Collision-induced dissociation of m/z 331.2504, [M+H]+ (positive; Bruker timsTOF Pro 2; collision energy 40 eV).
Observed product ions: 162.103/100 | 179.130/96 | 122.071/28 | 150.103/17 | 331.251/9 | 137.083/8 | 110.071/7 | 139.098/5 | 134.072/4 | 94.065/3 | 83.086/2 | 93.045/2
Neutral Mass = 330.2420
Precursor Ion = C19H31N4O+
Fragments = 179.130 C9H15N4+, 162.103 C9H12N3+, 150.103 C8H12N3+, 137.083 C6H9N4+, 122.071 C6H8N3+
Formula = C19H30N4O
Rdbe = 7
Groups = amide
Smiles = CC1(C)CCC(CC(=O)NCc2nnc(C3CC3)n2C2CC2)CC1
